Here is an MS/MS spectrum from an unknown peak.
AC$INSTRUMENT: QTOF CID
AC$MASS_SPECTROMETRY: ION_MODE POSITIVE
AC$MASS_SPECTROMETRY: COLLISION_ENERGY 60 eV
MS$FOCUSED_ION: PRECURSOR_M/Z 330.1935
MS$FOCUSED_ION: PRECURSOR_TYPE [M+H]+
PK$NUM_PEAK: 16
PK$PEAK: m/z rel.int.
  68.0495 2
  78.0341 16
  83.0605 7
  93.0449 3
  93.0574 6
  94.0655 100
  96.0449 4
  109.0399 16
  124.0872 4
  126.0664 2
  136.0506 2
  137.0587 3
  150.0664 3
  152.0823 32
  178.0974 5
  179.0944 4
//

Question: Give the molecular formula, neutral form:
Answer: C17H23N5O2
Question: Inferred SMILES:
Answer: COc1ccnc(N2CCN(C(=O)CC(C)n3cccc3)CC2)n1
Question: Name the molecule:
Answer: 1-[4-(4-methoxypyrimidin-2-yl)piperazin-1-yl]-3-(1H-pyrrol-1-yl)butan-1-one
